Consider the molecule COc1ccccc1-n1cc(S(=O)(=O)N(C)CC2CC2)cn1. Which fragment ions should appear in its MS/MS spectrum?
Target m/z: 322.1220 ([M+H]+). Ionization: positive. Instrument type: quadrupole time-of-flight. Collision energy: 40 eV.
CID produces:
- > 30 %: 237.0329 [C10H9N2O3S+],175.0870 [C10H11N2O+],174.0790 [C10H10N2O+],173.0713 [C10H9N2O+],160.0638 [C9H8N2O+],158.0479 [C9H6N2O+],145.0766 [C9H9N2+],134.0605
- 5–30 %: 268.0762 [C11H14N3O3S+],159.0554 [C9H7N2O+],120.0445,115.0545
CCS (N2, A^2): 177.6
